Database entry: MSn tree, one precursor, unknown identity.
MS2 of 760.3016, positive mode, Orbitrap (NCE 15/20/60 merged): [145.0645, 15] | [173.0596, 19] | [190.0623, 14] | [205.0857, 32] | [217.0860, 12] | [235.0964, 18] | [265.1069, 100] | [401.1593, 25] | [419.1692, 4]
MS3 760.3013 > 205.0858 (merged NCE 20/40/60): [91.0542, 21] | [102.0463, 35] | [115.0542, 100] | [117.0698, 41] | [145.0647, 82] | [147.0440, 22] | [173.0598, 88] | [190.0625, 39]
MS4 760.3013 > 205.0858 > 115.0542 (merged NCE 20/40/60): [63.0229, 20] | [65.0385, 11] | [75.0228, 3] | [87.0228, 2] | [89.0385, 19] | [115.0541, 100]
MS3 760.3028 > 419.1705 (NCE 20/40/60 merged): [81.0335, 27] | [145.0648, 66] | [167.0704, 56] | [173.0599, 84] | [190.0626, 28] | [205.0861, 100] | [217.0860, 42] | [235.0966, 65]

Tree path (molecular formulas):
C34H50NO18+ -(C22H37NO15)-> C12H13O3+ -(C3H6O3)-> C9H7+
C34H50NO18+ -(C12H23NO10)-> C22H27O8+
1. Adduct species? [M+NH4]+
2. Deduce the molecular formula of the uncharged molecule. C34H46O18
3. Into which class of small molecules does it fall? Lignan glycosides
4. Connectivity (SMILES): COc1cc(C2OCC3C(c4cc(OC)c(OC5OC(CO)C(O)C(O)C5O)c(OC)c4)OCC23)cc(OC)c1OC1OC(CO)C(O)C(O)C1O
5. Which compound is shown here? Liriodendrin
